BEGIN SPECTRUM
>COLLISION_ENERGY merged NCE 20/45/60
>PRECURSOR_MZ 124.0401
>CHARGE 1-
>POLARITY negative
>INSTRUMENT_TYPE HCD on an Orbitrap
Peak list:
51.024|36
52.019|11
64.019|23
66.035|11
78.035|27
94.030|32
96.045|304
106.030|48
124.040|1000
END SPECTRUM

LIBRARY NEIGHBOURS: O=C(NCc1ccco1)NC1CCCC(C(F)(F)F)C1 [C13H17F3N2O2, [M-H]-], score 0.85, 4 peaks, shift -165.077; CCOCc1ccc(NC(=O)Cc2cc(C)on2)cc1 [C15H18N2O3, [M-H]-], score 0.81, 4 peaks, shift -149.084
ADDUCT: [M-H]-
NEUTRAL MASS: 125.0477
CANDIDATE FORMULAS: C6H7NO2 (-2.4 ppm)
FORMULA: C6H7NO2
NP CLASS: Alkaloids > Nicotinic acid alkaloids > Pyridine alkaloids
GROUPS: alcohol; pyridine
SMILES: OCc1ccc(O)cn1
NAME: 6-(hydroxymethyl)pyridin-3-ol
